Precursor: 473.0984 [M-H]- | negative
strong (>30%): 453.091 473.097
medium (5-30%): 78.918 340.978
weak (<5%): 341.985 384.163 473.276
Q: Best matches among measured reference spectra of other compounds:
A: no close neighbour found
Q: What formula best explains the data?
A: C22H24BrFN4O2
Q: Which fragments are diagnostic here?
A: 78.918 = bromide
Q: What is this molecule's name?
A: Vandetanib
Q: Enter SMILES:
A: COc1cc2c(Nc3ccc(Br)cc3F)ncnc2cc1OCC1CCN(C)CC1
Q: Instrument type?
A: Orbitrap ID-X
Q: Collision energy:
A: 20% (normalized)
